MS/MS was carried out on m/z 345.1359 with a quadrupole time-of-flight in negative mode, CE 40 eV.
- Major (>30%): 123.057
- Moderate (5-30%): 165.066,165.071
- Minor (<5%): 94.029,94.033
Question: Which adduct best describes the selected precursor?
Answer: [M-H]-
Question: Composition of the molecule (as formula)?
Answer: C17H19FN4O3
Question: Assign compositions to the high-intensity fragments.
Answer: 165.066 C8H9N2O2-; 123.057 C6H7N2O-
Question: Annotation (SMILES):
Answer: CC(=O)NCc1cc(OC2CCN(C(=O)c3cc(F)c[nH]3)C2)ccn1
